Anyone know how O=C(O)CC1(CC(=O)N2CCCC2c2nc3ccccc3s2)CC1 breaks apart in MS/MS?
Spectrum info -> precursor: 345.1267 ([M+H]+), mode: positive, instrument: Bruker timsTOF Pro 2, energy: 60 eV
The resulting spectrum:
abundant [above 30% of base peak]: 136.0223 [C7H6NS+]; 173.0299 [C10H7NS+]; 188.0533 [C11H10NS+]
less abundant [5-30%]: 109.0112; 148.0220 [C8H6NS+]; 149.0301 [C8H7NS+]; 175.0452 [C10H9NS+]; 186.0381 [C11H8NS+]
